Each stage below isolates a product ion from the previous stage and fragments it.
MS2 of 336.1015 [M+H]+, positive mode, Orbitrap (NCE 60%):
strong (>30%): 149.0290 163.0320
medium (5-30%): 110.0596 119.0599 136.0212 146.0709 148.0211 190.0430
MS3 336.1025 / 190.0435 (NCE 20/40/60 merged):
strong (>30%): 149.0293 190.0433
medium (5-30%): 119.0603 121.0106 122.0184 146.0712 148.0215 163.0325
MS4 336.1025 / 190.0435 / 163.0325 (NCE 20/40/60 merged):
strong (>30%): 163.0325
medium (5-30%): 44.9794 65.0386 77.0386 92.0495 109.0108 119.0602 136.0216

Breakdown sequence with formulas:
C16H14N7S+, minus C7H6N4 gives C9H8N3S+, minus CHN gives C8H7N2S+
- Formula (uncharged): C16H13N7S
- Please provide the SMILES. Cc1cccnc1Nc1nc(-c2cccc(-n3cnnn3)c2)cs1
